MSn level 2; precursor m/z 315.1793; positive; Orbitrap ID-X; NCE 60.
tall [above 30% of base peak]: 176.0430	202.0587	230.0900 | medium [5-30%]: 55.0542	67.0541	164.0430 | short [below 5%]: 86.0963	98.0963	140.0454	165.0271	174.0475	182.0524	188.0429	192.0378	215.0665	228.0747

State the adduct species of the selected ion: [M+H]+. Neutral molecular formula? C15H21F3N4. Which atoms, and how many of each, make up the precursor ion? C15H22F3N4+. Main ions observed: 230.0900 C10H11F3N3+; 202.0587 C8H7F3N3+; 176.0430 C6H5F3N3+. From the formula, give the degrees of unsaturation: 6. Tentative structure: C1(N2CCCCC2)CCN(c2nccc(C(F)(F)F)n2)CC1.
